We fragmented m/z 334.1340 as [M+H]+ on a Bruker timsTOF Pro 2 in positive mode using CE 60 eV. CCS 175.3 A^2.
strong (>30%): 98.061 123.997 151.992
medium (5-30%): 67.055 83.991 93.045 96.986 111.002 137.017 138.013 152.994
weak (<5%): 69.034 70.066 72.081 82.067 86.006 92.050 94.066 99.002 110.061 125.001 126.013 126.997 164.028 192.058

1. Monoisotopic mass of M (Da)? 333.1259
2. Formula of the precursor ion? C15H20N5O2S+
3. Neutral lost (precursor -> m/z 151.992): C10H18N2O
4. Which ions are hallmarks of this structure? 70.066 = pyrrolinium (proline/pyrrolidine immonium)
5. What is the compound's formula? C15H19N5O2S
6. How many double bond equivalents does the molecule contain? 9
7. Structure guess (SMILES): O=C(N1CCCC1)N1CCCC(c2nc(-c3cscn3)no2)C1
8. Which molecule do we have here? 1-(pyrrolidine-1-carbonyl)-3-[3-(1,3-thiazol-4-yl)-1,2,4-oxadiazol-5-yl]piperidine
